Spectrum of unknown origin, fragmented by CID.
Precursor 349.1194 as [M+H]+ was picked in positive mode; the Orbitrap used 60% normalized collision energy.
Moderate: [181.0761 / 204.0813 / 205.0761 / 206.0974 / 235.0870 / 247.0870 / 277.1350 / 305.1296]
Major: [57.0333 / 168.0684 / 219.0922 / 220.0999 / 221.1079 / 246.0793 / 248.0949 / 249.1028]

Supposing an [M+H]+ ion, M works out to 349.1194 - 1.0073 = 348.1121 Da.
Of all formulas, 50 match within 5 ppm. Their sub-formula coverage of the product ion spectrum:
C10H17FN8O3S -2.0 ppm, 100%
C20H16N2O4 +3.2 ppm, 100%
C18H13FN6O -3.9 ppm, 94%
Equal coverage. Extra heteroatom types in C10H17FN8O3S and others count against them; C20H16N2O4 stands (+3.2 ppm, RDBE 14).
The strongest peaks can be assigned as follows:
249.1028 C16H13N2O+, loss of C4H4O3
248.0949 C16H12N2O+, loss of C4H5O3
246.0793 C16H10N2O+, loss of C4H7O3
221.1079 C15H13N2+, loss of C5H4O4
220.0999 C15H12N2+, loss of C5H5O4
219.0922 C15H11N2+, loss of C5H6O4
57.0333 C3H5O+, loss of C17H12N2O3
Identification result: camptothecin (C20H16N2O4) with SMILES CCC1(O)C(=O)OCc2c1cc1n(c2=O)Cc2cc3ccccc3nc2-1.
NP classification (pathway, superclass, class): Alkaloids > Tryptophan alkaloids
In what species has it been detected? Camptotheca acuminata, Nothapodytes nimmoniana, Ophiorrhiza pumila, Ophiorrhiza liukiuensis and others
